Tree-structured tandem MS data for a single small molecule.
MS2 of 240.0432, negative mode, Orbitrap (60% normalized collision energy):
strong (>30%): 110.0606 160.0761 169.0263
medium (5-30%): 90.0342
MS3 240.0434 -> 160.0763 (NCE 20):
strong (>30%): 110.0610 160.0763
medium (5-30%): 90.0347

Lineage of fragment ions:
C11H11ClNO3- -(CHClO2)-> C10H10NO-
- State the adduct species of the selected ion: [M-H]-
- What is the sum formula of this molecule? C11H12ClNO3
- Structure, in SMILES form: c1(NC(=O)C(C)C)ccc(Cl)c(C(=O)O)c1
